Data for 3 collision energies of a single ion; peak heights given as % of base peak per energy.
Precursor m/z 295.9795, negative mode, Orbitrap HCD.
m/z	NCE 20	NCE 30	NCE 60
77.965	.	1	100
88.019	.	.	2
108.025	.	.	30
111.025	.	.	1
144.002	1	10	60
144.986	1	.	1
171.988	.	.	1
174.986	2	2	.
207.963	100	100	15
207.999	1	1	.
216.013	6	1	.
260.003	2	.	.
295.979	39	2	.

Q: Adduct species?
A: [M-H]-
Q: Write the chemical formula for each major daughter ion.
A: 77.965 NO2S-
Q: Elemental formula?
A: C9H9ClFNO5S
Q: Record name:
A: (2S)-3-(2-chloro-5-fluorobenzenesulfonamido)-2-hydroxypropanoic acid
Q: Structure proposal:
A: O=C(O)C(O)CNS(=O)(=O)c1cc(F)ccc1Cl
